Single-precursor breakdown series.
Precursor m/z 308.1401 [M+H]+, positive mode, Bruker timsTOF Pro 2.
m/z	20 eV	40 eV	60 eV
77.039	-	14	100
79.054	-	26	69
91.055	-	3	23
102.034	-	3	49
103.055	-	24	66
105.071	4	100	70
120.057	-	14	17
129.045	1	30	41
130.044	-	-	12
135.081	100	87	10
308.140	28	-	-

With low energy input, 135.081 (C9H11O+) is the prominent product ion; with high energy input, 77.039 (C6H5+) is.
Q: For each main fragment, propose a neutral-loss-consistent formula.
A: 135.081 C9H11O+, 130.044 C9H6O+, 129.045 C8H5N2+, 105.071 C8H9+, 103.055 C8H7+, 91.055 C7H7+, 79.054 C6H7+, 77.039 C6H5+
Q: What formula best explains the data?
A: C18H17N3O2
Q: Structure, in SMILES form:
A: COc1ccccc1CCNC(=O)c1cnc2ccccc2n1
